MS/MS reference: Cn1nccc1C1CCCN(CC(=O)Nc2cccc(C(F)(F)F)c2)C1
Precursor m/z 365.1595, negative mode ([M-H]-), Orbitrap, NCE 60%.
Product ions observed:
strong (>30%): 160.0374
medium (5-30%): 200.0322 217.0587
weak (<5%): 229.0586
